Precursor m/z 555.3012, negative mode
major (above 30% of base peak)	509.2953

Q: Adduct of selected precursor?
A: [M+HCOO]-
Q: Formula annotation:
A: C24H46O11
Q: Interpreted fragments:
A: 509.2953 C24H45O11-
Q: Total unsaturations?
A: 2
Q: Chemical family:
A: Lipids and lipid-like molecules > Fatty Acyls > Fatty acyl glycosides
Q: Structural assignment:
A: CCCCCCCCCCCCOC1OC(CO)C(OC2OC(CO)C(O)C(O)C2O)C(O)C1O
Q: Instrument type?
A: Orbitrap ID-X
Q: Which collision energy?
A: NCE 15
